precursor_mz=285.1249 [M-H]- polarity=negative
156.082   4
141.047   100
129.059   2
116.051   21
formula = C16H18N2O3
smiles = COC(=O)C1(NC(=O)c2cccc3cc[nH]c23)CCCC1
name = methyl 1-(1H-indole-7-amido)cyclopentane-1-carboxylate
instrument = Bruker timsTOF Pro 2
collision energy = 60 eV
ccs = 168.6
